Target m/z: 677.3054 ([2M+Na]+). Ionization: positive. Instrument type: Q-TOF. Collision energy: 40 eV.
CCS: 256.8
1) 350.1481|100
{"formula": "C18H21N3O3"}
